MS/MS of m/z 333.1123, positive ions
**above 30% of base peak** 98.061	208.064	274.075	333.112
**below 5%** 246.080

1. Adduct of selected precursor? [M+H]+
2. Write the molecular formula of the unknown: C16H17ClN4O2
3. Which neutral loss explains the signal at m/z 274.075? C2H5NO
4. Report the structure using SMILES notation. c1c(Cl)cccc1-n1nc(NC(=O)C2CCC(=O)N2C)cc1C
5. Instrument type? Bruker timsTOF Pro 2
6. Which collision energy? 20 eV
7. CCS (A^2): 185.5
